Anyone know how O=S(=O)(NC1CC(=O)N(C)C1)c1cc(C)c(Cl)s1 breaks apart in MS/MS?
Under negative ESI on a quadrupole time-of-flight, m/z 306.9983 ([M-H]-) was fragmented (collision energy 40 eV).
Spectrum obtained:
77.9658:38 97.0123:6 108.9997:17 110.0076:15 111.0153:17 111.0568:53 130.9732:58 150.0383:9 173.9694:76 192.0368:7 207.0602:8 209.9461:100
Collision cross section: 166.8
